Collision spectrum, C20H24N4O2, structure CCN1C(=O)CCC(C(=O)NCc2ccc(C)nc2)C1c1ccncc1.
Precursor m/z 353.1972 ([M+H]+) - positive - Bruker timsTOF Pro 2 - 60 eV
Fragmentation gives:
- high, >30%: 77.040 [C6H5+], 80.050 [C5H6N+], 106.066 [C7H8N+], 135.092 [C8H11N2+]
- mid, 5-30%: 79.055, 117.058 [C8H7N+], 118.065 [C8H8N+], 130.066 [C9H8N+], 132.081 [C9H10N+], 149.072 [C8H9N2O+], 175.087 [C10H11N2O+]
